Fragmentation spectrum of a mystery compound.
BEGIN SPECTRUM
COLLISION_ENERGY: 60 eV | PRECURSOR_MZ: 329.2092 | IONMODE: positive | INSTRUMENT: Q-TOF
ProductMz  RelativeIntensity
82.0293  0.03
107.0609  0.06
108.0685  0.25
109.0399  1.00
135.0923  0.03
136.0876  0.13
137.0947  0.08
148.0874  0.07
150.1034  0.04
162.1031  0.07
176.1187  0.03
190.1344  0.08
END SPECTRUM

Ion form [M+H]+; neutral M computed as 329.2092 - 1.0073 = 328.2019.
25 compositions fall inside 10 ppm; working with C17H24N6O (+2.3 ppm; RDBE 9).
What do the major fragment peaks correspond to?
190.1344 C11H16N3+, loss of C6H9N3O
162.1031 C9H12N3+, loss of C8H13N3O
148.0874 C8H10N3+, loss of C9H15N3O
136.0876 C7H10N3+, loss of C10H15N3O
109.0399 C5H5N2O+, loss of C12H20N4
108.0685 C6H8N2+, loss of C11H17N4O
107.0609 C6H7N2+, loss of C11H18N4O
Cleavage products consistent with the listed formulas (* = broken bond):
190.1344 *C1CCN(c2cc(C)nc(C)n2)CC1
109.0399 *C(=O)c1cnn(C)c1
108.0685 *c1cc(C)nc(C)n1
107.0609 *c1cc(C)nc(C)n1
The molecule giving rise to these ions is Cc1cc(N2CCC(CNC(=O)c3cnn(C)c3)CC2)nc(C)n1 (C17H24N6O).
